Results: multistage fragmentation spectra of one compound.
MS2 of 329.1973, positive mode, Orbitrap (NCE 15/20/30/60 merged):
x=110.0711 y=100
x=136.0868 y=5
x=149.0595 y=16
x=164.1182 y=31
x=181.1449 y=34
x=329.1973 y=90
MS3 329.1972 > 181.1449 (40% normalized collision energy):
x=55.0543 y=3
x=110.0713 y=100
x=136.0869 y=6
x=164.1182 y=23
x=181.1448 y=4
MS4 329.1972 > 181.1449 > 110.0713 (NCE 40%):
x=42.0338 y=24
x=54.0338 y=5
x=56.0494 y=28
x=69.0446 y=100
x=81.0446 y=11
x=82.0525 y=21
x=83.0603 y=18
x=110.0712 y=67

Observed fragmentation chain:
C18H25N4O2+ -(C9H8O2)-> C9H17N4+ -(C4H9N)-> C5H8N3+
Adduct: [M+H]+
Formula: C18H24N4O2
Smiles: CCc1ccc(O)c(C(=O)NC2CCN(c3nccn3C)CC2)c1
